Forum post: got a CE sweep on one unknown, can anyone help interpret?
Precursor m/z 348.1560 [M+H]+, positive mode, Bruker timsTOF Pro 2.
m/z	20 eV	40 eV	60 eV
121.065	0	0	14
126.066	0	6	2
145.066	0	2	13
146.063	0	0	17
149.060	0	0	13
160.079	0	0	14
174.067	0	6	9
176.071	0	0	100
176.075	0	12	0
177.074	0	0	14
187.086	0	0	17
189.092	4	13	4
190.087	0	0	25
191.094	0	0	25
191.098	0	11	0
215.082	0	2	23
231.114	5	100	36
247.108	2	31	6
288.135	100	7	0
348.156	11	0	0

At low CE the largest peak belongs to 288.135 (C15H18N3O3+); by high CE, 176.071 (C10H10NO2+) is largest.
Q: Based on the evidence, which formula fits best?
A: C17H21N3O5
Q: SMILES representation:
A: COc1cc2c(cc1OC)C(CC(=O)O)N(Cc1nonc1C)CC2
Q: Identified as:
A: 2-{6,7-dimethoxy-2-[(4-methyl-1,2,5-oxadiazol-3-yl)methyl]-1,2,3,4-tetrahydroisoquinolin-1-yl}acetic acid
